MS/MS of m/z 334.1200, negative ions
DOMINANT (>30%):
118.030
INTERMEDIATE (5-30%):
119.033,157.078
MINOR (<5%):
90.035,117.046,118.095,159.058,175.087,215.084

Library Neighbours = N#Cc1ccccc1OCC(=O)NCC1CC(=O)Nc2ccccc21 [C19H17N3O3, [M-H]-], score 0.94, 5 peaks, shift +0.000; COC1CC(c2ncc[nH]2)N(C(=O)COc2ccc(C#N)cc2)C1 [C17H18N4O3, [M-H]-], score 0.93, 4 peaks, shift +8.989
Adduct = [M-H]-
Neutral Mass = 335.1270
Candidate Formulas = C19H17N3O3 (+0.9 ppm), C17H19F2N3S (+1.5 ppm), C10H22N7O2PS (-6.1 ppm); 60 CHNOPSFCl formulas within 10 ppm
Formula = C19H17N3O3
Fragments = 157.078 C10H9N2-; 118.030 C7H4NO-; 117.046 C7H5N2-
Smiles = CC1(C)C(=O)Nc2ccccc2N1C(=O)COc1ccccc1C#N
Instrument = Bruker timsTOF Pro 2
Collision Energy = 40 eV
Ccs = 177.3
